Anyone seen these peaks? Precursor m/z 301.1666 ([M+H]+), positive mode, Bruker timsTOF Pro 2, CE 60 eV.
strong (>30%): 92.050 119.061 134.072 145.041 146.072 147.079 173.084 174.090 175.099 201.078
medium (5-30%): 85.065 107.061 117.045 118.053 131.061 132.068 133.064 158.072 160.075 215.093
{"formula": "C16H20N4O2", "groups": "amide, benzene ring", "smiles": "Cn1cnc(-c2ccc(NC(=O)CC3CCCCO3)cc2)n1"}
